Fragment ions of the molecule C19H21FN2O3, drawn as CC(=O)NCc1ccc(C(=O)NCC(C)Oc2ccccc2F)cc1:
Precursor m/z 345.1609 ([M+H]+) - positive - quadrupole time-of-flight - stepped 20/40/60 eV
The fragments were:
345.1621	0.062
233.1288	0.190
176.0712	1.000
148.0762	0.030
134.0607	0.130
116.0499	0.021
106.0658	0.125
105.0341	0.020
89.0391	0.079
79.0549	0.032
77.0393	0.023
Collision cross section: 186.6
